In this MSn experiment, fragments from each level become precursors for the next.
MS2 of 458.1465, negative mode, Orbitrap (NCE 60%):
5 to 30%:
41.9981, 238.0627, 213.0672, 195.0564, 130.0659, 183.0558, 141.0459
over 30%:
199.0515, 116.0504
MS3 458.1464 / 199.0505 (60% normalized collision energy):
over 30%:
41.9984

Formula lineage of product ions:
C24H20N5O5-, minus C13H13N3O3 gives C11H7N2O2-
1. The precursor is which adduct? [M-H]-
2. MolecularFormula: C24H21N5O5
3. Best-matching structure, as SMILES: C1(=O)Cn2c(cc3ccccc32)C(=O)N1CC(=O)NCc1cccc(C2(C)NC(=O)NC2=O)c1
